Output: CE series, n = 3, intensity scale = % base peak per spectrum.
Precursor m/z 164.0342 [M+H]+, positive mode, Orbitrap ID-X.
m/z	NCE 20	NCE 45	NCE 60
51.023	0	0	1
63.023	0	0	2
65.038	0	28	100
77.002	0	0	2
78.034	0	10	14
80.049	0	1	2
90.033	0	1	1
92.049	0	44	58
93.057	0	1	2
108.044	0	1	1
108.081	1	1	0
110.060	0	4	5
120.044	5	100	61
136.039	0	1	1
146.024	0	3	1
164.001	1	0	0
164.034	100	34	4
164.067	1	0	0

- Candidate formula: C8H5NO3
- Proposed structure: c1(C(=O)O)cc2cnccc2o1
